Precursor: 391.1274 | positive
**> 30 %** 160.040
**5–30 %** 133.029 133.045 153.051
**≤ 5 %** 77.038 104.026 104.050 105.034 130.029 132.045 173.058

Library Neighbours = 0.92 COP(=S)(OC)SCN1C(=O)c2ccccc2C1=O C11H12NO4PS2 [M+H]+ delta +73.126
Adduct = [M+H]+
Formula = C20H17F3N2O3
Diagnostic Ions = 105.034 = benzoyl, 77.038 = phenyl
Smiles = FC(F)(F)c1ccc(CCNC(=O)CCN2C(=O)c3ccccc3C2=O)cc1
Name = 3-(1,3-dioxo-2,3-dihydro-1H-isoindol-2-yl)-N-{2-[4-(trifluoromethyl)phenyl]ethyl}propanamide
Instrument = Bruker timsTOF Pro 2
Collision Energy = 60 eV
Ccs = 184.6
